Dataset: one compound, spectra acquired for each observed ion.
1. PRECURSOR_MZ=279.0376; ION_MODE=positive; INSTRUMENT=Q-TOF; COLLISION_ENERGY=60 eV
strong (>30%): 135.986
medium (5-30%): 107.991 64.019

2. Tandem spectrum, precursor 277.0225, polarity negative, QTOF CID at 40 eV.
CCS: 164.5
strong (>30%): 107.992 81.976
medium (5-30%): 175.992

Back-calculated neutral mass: 278.0303 from 279.0376 as [M+H]+; 278.0298 from 277.0225 as [M-H]-.
1. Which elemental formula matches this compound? C11H10N4OS2
2. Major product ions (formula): from the [M+H]+ precursor, 135.986 C6H2NOS+, 107.991 C5H2NS+
3. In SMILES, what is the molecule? CCCc1nnc(NC(=O)c2sccc2C#N)s1
4. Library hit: 3-cyano-N-(5-propyl-1,3,4-thiadiazol-2-yl)thiophene-2-carboxamide
